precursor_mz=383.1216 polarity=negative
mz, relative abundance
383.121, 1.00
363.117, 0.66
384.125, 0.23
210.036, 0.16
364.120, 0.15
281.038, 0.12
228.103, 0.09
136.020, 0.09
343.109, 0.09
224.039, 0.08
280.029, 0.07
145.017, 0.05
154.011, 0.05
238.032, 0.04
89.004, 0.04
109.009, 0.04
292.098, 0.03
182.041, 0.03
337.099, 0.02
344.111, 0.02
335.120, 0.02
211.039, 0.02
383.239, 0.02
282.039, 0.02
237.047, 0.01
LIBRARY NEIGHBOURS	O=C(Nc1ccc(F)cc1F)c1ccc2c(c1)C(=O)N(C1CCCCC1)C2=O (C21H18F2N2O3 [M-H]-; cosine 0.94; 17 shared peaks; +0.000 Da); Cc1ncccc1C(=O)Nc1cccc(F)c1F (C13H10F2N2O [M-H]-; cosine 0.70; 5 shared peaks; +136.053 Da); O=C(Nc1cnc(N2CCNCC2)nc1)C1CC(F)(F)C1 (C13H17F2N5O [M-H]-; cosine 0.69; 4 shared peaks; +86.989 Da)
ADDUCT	[M-H]-
FORMULA	C21H18F2N2O3
PRECURSOR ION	C21H17F2N2O3-
GROUPS	amide, imide, benzene ring, aryl fluoride
SMILES	O=C(Nc1cc(F)ccc1F)c1ccc2c(c1)C(=O)N(C1CCCCC1)C2=O
INSTRUMENT	Bruker timsTOF Pro 2
COLLISION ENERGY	stepped 20/40/60 eV
CCS	196.1
